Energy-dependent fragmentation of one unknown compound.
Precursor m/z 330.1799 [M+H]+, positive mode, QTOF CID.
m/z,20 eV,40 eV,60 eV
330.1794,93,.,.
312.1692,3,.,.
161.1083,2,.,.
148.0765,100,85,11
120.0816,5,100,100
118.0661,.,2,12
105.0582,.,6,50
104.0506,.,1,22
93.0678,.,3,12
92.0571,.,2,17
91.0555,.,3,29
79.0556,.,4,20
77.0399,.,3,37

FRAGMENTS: 148.0765 C9H10NO+
FORMULA: C16H22F3N3O
SMILES: CN(C)c1cccc(C(=O)NCC2CCN(CC(F)(F)F)C2)c1
